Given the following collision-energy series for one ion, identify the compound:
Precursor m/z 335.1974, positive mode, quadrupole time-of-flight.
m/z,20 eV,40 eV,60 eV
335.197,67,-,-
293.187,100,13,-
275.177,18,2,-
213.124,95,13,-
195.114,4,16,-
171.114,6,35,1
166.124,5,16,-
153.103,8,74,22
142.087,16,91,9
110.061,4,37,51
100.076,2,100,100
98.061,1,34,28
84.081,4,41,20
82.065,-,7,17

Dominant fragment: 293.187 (C16H25N2O3+) at low energy, 100.076 (C5H10NO+) at high energy.
1. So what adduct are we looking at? [M+H]+
2. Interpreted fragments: 293.187 C16H25N2O3+, 275.177 C16H23N2O2+, 213.124 C10H17N2O3+, 195.114 C10H15N2O2+, 171.114 C8H15N2O2+, 166.124 C10H16NO+, 153.103 C8H13N2O+, 142.087 C7H12NO2+
3. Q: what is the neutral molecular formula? C18H26N2O4
4. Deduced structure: CC(=O)N1CCCC(O)(C(=O)NCCOc2cc(C)cc(C)c2)C1
